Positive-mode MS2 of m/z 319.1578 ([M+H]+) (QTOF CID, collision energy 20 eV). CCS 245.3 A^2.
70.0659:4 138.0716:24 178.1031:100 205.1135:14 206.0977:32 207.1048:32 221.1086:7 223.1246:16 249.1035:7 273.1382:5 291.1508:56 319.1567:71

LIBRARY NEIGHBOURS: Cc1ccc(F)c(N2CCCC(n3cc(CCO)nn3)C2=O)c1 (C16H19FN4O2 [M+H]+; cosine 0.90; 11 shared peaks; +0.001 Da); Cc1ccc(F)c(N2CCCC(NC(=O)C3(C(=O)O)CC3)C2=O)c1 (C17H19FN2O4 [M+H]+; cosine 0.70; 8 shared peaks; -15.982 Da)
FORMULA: C16H19FN4O2
GROUPS: lactam, alcohol, benzene ring, aryl fluoride
SMILES: c1c(CCO)nnn1C1CCCN(c2ccc(F)cc2C)C1=O
